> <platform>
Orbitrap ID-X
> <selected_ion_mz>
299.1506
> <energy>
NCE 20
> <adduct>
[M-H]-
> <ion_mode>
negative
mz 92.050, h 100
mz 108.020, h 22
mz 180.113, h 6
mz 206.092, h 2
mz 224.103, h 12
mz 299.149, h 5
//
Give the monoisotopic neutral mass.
300.1586
Predicted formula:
C16H20N4O2
Annotate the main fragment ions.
180.113 C9H14N3O-; 108.020 C4H2N3O-; 92.050 C6H6N-
The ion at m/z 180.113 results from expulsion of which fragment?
C7H5NO
Output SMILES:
c1cccc(NC(=O)Nc2cnn(CC3CCOCC3)c2)c1
